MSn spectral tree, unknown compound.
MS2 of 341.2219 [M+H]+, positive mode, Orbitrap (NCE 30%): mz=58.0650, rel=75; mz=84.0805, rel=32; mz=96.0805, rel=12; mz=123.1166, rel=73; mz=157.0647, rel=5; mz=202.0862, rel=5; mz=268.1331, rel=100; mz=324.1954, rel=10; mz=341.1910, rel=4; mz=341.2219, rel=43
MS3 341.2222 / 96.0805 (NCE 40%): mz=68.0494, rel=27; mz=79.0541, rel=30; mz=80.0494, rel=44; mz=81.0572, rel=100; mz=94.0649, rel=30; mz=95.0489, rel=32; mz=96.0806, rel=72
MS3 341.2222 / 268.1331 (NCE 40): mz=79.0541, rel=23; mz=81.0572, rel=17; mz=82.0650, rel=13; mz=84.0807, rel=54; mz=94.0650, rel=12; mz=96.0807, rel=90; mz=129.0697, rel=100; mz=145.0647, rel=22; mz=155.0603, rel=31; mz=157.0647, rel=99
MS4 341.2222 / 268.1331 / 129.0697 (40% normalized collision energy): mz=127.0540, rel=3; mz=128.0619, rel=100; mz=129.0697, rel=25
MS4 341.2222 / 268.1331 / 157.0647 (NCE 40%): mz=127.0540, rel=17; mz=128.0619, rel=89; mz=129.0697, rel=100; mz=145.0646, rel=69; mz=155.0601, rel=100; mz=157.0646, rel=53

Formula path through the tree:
C21H29N2O2+, minus C15H19NO2 gives C6H10N+
C21H29N2O2+, minus C4H11N gives C17H18NO2+, minus C7H9NO2 gives C10H9+
C21H29N2O2+, minus C4H11N gives C17H18NO2+, minus C6H9NO gives C11H9O+
1. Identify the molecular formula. C21H28N2O2
2. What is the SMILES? CC1(C)CC(NC(=O)COc2ccc3ccccc3c2)CC(C)(C)N1
